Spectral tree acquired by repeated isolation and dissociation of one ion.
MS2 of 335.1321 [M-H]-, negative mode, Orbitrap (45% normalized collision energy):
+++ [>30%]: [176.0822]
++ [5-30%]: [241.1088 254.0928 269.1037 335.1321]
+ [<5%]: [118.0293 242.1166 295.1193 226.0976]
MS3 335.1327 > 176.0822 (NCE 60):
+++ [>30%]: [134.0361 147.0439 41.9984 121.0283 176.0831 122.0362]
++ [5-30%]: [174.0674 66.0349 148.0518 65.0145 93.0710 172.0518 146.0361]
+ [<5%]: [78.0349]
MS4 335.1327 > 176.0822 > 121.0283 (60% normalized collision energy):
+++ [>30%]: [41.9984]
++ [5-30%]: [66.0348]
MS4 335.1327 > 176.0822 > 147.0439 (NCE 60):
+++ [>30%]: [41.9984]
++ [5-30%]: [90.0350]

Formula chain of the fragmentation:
C16H17F2N4O2- -(C7H7F2NO)-> C9H10N3O- -(C4H7)-> C5H3N3O-
C16H17F2N4O2- -(C7H7F2NO)-> C9H10N3O- -(C2H5)-> C7H5N3O-
{"formula": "C16H18F2N4O2", "smiles": "O=C(Nc1cc(C2CCCC2)[nH]n1)c1ccc(OCC(F)F)nc1"}
